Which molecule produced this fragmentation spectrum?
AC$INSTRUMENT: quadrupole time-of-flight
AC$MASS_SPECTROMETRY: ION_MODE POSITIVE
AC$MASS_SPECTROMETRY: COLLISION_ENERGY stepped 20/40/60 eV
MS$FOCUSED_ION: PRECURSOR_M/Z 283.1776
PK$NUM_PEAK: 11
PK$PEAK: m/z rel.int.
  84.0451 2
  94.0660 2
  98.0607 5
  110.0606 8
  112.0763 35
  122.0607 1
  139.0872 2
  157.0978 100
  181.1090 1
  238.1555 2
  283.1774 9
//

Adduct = [M+H]+
Formula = C13H22N4O3
Smiles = NC(=O)C1(O)CCN(Cc2noc(CCCC)n2)CC1
